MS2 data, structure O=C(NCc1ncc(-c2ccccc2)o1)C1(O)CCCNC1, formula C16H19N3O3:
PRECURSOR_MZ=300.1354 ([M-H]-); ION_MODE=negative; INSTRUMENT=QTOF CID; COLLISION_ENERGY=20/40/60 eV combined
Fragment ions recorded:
65.999 Th / 3 "C3NO-"
98.061 Th / 7 "C5H8NO-"
102.035 Th / 16
126.034 Th / 4 "C9H4N-"
144.046 Th / 62 "C9H6NO-"
173.072 Th / 16 "C10H9N2O-"
201.067 Th / 4 "C11H9N2O2-"
300.135 Th / 100 "C16H18N3O3-"
Ion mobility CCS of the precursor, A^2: 176.1
